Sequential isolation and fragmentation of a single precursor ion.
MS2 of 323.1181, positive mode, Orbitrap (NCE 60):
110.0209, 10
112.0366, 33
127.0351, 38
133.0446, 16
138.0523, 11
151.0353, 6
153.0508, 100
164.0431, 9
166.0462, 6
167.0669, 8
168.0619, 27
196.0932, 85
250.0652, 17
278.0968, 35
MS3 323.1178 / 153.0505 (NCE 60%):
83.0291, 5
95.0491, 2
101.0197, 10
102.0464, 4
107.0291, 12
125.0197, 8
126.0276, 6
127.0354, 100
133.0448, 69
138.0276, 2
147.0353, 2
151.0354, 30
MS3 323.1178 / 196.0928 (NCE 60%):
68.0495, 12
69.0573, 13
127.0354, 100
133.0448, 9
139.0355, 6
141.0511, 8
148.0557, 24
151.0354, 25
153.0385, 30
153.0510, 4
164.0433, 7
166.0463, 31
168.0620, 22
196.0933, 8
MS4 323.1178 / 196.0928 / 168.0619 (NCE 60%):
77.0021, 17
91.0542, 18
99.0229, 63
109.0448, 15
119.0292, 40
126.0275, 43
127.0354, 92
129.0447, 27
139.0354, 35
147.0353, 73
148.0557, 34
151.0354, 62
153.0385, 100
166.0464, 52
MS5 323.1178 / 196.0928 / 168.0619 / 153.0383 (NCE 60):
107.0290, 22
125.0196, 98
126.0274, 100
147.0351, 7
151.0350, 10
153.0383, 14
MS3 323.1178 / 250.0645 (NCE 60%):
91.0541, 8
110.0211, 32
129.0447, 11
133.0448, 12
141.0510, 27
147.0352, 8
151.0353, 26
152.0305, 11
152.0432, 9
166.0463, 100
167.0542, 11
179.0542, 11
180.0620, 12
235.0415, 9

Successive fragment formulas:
C14H16F5N2O+, minus C5H9F3N2O gives C9H7F2+
C14H16F5N2O+, minus C3H4F3NO gives C11H12F2N+, minus C2H4 gives C9H8F2N+, minus CH3 gives C8H5F2N+
C14H16F5N2O+, minus C3H7NO gives C11H9F5N+
1. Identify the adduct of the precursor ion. [M+H]+
2. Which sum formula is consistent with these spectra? C14H15F5N2O
3. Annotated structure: NC1CCC(c2cccc(F)c2F)CN(CC(F)(F)F)C1=O
